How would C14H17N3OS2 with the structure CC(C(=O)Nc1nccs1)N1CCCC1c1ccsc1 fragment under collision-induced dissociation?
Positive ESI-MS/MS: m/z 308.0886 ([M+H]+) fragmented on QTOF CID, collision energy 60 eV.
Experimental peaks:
97.0111 100 C5H5S+
137.0423 69 C8H9S+
103.0546 46
135.0267 22 C8H7S+
104.0621 21
91.0548 19
77.0391 11 C6H5+
122.0190 9 C7H6S+
109.0111 9 C6H5S+
101.0171 8 C3H5N2S+
93.0703 7
82.0656 2 C5H8N+
